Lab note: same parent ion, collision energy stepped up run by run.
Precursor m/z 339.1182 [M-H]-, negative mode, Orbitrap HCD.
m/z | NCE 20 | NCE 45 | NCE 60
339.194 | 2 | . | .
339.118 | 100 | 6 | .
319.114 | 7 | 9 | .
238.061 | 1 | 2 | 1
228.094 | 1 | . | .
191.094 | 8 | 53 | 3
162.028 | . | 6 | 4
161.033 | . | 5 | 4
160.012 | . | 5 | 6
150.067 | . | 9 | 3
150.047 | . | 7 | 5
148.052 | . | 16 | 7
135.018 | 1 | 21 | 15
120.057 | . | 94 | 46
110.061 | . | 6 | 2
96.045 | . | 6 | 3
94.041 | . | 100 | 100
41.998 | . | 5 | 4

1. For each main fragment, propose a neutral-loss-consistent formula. 191.094 C9H11N4O-
2. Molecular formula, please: C14H15F3N6O
3. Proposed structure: O=C(C1CCc2n[nH]nc2C1)N1CCn2c(cnc2C(F)(F)F)C1
